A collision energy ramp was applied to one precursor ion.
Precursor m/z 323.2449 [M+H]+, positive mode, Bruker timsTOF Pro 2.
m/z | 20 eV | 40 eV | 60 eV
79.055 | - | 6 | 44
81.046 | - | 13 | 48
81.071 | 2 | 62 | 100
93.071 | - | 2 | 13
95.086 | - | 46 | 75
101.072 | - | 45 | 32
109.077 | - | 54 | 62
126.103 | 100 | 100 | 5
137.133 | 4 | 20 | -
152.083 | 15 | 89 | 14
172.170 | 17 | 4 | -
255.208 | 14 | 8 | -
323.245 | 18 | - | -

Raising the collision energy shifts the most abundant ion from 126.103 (C6H12N3+) to 81.071 (C6H9+).
{"formula": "C17H30N4O2", "smiles": "CC(Cn1cccn1)NC(=O)NC(C(C)C)C1(CO)CCCC1"}
